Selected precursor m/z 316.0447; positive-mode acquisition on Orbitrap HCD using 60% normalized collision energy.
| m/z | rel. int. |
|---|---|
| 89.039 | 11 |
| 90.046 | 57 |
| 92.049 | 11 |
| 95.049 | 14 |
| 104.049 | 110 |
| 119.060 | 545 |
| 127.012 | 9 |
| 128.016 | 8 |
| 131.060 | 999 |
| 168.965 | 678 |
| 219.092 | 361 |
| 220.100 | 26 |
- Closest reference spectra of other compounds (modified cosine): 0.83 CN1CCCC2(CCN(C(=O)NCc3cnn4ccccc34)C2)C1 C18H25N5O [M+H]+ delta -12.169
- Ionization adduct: [M+H]+
- Elemental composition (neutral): C15H14BrN3
- Structure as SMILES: Brc1ccc(CNCc2nc3ccccc3[nH]2)cc1
